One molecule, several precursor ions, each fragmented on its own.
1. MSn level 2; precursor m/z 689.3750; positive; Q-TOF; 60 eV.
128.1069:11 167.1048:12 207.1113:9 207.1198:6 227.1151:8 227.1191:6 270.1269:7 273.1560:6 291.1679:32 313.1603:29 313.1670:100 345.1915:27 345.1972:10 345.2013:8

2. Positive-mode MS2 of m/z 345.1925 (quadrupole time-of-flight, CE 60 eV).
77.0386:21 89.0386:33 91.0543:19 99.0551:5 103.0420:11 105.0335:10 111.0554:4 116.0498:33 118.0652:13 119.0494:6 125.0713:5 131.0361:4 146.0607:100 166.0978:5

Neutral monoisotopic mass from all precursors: 344.1839 from 689.3750 as [2M+H]+, 344.1852 from 345.1925 as [M+H]+.
Question: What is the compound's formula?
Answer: C18H24N4O3
Question: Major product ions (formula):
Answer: from the [M+H]+ precursor, 146.0607 C9H8NO+, 116.0498 C8H6N+, 91.0543 C7H7+, 89.0386 C7H5+, 77.0386 C6H5+
Question: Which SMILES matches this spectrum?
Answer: COCCN1C(=O)NC2CN(Cc3ccc(C#N)c(OC)c3)CCC21
